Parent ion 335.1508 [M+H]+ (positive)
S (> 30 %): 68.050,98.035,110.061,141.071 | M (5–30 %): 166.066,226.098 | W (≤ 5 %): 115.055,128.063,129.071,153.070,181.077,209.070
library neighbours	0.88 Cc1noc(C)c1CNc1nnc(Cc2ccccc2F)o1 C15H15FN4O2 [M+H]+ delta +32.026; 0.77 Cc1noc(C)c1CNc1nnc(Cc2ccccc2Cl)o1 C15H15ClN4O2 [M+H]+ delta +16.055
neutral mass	334.1430
formula	C19H18N4O2
smiles	Cc1noc(C)c1CNc1nnc(Cc2ccc3ccccc3c2)o1
instrument	Bruker timsTOF Pro 2
collision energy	40 eV
ccs	185.7
